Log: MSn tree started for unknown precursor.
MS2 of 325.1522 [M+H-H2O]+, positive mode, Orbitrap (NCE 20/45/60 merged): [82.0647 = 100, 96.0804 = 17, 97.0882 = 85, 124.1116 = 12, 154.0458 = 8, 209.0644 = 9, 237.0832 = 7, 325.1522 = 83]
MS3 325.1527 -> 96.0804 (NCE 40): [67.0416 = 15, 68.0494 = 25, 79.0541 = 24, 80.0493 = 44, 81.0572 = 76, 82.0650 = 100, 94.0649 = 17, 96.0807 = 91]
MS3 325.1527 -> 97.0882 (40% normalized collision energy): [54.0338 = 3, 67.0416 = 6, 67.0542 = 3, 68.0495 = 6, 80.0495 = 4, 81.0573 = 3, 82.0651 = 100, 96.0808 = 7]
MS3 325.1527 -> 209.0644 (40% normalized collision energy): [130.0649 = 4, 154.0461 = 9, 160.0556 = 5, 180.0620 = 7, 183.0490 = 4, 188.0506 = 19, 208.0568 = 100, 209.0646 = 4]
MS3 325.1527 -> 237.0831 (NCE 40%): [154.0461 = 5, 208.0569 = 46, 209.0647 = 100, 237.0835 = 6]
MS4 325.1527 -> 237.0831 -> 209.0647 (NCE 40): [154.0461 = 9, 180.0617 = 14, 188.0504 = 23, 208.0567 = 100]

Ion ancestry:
C17H20F3N2O+ -(C11H10F3NO)-> C6H10N+
C17H20F3N2O+ -(C11H9F3NO)-> C6H11N+
C17H20F3N2O+ -(C6H11FN)-> C11H9F2NO+
C17H20F3N2O+ -(C5H9F)-> C12H11F2N2O+ -(CH2N)-> C11H9F2NO+
Best-fit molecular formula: C17H21F3N2O2. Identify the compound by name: 3-(3-hydroxy-3-methylpiperidin-1-yl)-1-[2-(trifluoromethyl)phenyl]pyrrolidin-2-one. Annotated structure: CC1(O)CCCN(C2CCN(c3ccccc3C(F)(F)F)C2=O)C1.
